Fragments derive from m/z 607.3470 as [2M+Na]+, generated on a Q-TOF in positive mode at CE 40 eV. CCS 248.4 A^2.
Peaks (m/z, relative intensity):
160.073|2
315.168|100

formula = C16H24N2O3
groups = alcohol, methoxy, urea, benzene ring
name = 1-(2-hydroxy-1-phenylethyl)-3-(2-methoxycyclohexyl)urea
smiles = COC1CCCCC1NC(=O)NC(CO)c1ccccc1
